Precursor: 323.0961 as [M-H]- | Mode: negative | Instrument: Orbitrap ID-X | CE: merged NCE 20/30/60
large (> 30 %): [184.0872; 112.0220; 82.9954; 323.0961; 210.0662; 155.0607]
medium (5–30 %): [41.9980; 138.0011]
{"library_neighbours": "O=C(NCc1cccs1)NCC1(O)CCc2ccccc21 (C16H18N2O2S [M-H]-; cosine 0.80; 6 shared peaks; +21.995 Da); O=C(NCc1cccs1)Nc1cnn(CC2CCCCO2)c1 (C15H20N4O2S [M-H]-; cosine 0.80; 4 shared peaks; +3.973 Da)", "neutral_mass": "324.1045", "formula": "C17H16N4OS", "precursor_ion": "C17H15N4OS-", "groups": "urea; pyridine; thiophene", "smiles": "O=C(NCc1cccs1)NCc1cccnc1-c1cccnc1"}
